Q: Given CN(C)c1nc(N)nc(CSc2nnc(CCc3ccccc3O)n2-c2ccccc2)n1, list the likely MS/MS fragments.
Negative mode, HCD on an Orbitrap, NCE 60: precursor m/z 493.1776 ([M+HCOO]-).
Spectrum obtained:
m/z 113.0044 intensiteit 1000
m/z 189.0351 intensiteit 814
m/z 57.9750 intensiteit 478
m/z 117.0449 intensiteit 408
m/z 219.0456 intensiteit 124
m/z 126.0122 intensiteit 101
m/z 202.0430 intensiteit 96
m/z 44.9976 intensiteit 87
m/z 188.0273 intensiteit 85
m/z 83.9905 intensiteit 49
m/z 111.9965 intensiteit 42
m/z 144.9939 intensiteit 36
m/z 143.9861 intensiteit 31
m/z 152.0928 intensiteit 27
m/z 182.0491 intensiteit 25
m/z 146.0600 intensiteit 23
